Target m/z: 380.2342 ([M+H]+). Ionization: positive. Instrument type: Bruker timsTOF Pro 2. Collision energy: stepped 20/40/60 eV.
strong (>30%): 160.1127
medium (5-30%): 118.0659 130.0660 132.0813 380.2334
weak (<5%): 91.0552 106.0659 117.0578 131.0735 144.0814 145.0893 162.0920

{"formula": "C23H29N3O2", "groups": "amide, aniline nitrogen, benzene ring", "smiles": "CCNC(=O)c1ccc(CNC(=O)CCN2c3ccccc3CCC2C)cc1"}
